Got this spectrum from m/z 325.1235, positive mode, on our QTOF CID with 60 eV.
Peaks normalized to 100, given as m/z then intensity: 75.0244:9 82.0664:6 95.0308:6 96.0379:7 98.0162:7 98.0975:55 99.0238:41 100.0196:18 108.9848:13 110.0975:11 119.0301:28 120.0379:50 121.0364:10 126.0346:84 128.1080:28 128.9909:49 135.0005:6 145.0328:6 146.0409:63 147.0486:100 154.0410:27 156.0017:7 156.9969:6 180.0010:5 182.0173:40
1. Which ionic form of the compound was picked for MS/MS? [M+H]+
2. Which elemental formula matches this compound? C15H18ClFN4O
3. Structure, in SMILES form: CC1(O)CCCN(Cc2cn(-c3ccc(F)c(Cl)c3)nn2)C1
